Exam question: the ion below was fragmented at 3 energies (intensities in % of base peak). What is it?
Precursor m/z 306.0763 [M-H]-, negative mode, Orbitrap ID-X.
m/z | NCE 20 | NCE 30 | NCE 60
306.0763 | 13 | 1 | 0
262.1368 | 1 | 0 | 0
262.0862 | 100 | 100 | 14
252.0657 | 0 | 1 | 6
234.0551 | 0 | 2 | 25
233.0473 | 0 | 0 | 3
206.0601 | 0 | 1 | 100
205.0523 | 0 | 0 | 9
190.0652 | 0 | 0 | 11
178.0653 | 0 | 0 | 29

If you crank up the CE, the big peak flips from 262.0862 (C17H12NO2-) to 206.0601 (C14H8NO-).
- Formula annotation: C18H13NO4
- SMILES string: O=C(O)c1cc(-c2ccc3c(c2)OCCO3)nc2ccccc12
- Name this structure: 2-(2,3-dihydro-1,4-benzodioxin-6-yl)quinoline-4-carboxylic acid
